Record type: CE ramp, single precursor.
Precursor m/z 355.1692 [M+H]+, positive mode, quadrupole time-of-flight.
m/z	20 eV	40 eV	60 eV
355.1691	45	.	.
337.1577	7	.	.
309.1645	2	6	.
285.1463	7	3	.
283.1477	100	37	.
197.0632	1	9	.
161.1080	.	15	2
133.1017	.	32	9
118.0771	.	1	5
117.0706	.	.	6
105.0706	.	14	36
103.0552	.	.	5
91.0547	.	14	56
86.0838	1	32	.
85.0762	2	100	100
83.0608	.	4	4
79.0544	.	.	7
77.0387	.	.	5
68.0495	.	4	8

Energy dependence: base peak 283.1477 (C14H23N2O2S+) at low CE -> 85.0762 (C4H9N2+) at high CE.
{"fragments": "283.1477 C14H23N2O2S+; 133.1017 C10H13+; 105.0706 C8H9+; 91.0547 C7H7+; 86.0838 C4H10N2+; 85.0762 C4H9N2+", "formula": "C17H26N2O4S", "smiles": "CCC(C)c1ccc(S(=O)(=O)N2CCN(C(=O)C(C)O)CC2)cc1"}
